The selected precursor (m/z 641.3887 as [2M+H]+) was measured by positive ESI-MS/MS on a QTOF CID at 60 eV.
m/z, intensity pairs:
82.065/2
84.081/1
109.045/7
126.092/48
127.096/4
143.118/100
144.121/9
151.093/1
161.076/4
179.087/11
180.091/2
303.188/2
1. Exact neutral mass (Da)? 320.1900
2. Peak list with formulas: 143.118 C7H15N2O+, 126.092 C7H12NO+, 109.045 C7H6F+
3. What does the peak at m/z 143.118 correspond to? C7H15N2O+
4. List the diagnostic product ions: 109.045 = fluorobenzyl
5. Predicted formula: C18H25FN2O2
6. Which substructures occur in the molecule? amide; lactam; benzene ring; aryl fluoride
7. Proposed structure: CC(CC(=O)NCC1CC(=O)NC(C)C1)Cc1cccc(F)c1
